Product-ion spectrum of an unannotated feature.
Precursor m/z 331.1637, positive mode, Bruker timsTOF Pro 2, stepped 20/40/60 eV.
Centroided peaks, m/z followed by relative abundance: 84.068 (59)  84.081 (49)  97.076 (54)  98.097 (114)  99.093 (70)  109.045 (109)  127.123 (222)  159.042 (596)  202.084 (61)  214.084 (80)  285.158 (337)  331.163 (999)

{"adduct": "[M+H]+", "formula": "C16H21F3N2O2", "smiles": "CCC(C(=O)O)N1CCN(Cc2cccc(C(F)(F)F)c2)CC1"}
